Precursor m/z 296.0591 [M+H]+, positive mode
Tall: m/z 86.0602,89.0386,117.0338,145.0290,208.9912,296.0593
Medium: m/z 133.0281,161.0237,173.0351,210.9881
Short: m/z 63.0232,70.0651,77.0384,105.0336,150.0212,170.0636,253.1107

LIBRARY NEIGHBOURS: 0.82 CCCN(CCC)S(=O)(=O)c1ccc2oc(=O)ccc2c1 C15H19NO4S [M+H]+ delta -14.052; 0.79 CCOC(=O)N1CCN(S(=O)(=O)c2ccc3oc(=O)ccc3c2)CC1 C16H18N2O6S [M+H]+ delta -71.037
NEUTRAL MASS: 295.0514
FORMULA: C13H13NO5S
GROUPS: sulfonamide; benzene ring; morpholine
SMILES: O=c1ccc2cc(S(=O)(=O)N3CCOCC3)ccc2o1
NAME: 6-(morpholine-4-sulfonyl)-2H-chromen-2-one
INSTRUMENT: Bruker timsTOF Pro 2
COLLISION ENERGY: 20/40/60 eV combined
CCS: 162.9
